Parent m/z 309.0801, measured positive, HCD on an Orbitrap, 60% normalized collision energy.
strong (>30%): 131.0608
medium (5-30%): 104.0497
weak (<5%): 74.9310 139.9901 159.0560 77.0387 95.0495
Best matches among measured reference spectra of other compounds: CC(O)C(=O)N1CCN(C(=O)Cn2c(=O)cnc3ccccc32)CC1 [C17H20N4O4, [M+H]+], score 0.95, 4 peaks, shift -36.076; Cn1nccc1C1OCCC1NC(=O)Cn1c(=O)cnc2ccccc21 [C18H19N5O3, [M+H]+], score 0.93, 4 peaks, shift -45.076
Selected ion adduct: [M+H]+
What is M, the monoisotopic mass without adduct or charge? 308.0732
Neutral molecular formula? C16H12N4OS
Main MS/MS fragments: 131.0608 C8H7N2+
Predicted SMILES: O=c1nc(SCc2nc3ccccc3[nH]2)[nH]c2ccccc12
